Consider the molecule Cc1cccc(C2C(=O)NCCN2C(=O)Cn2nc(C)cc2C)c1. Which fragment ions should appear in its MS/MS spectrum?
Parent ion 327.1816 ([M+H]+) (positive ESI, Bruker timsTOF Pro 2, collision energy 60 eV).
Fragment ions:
mz	Height (%)	ion
68.0500	5	C4H6N+
77.0390	5	C6H5+
79.0547	8	C6H7+
80.0500	3	C5H6N+
82.0656	7
91.0543	4	C7H7+
93.0701	3	C7H9+
97.0761	6	C5H9N2+
105.0698	9	C8H9+
109.0761	100	C6H9N2+
120.0814	4	C8H10N+
